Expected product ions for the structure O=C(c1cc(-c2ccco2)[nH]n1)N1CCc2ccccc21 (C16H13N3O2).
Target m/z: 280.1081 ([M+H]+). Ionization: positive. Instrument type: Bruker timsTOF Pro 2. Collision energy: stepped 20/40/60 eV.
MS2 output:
280.108, 19
161.035, 100
133.040, 4
120.081, 6
118.065, 2
106.029, 17
105.045, 3
105.034, 12
78.034, 5
77.038, 11
